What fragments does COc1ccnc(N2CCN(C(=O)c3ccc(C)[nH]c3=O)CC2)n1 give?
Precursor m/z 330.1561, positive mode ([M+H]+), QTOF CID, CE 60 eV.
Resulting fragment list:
80.050:27 95.061:5 108.045:43 109.042:8 135.056:5 136.040:100 152.083:29 178.099:3
Collision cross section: 171.8
